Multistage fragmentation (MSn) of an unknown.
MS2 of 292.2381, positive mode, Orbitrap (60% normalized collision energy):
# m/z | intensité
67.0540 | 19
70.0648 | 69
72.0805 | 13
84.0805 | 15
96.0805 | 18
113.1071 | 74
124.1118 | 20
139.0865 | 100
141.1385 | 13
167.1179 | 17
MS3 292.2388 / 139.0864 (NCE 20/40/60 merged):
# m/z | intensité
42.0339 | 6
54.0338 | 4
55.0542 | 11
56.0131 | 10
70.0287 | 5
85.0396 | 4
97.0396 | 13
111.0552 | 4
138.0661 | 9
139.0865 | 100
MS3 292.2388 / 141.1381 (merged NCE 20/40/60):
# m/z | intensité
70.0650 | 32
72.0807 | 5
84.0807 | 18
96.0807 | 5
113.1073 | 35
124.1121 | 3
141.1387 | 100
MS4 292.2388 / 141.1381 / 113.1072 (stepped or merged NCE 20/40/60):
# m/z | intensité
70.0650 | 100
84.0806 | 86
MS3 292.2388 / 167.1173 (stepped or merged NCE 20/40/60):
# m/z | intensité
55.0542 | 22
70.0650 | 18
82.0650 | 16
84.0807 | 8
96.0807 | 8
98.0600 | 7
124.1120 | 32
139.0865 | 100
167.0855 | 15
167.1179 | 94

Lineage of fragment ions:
C17H30N3O+, minus C10H19N gives C7H11N2O+
C17H30N3O+, minus C9H13NO gives C8H17N2+, minus C2H4 gives C6H13N2+
C17H30N3O+, minus C8H15N gives C9H15N2O+
1. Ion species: [M+H]+
2. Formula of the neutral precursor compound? C17H29N3O
3. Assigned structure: O=C(NCC12CCC(CC1)C2)N1CCC(N2CCCC2)C1
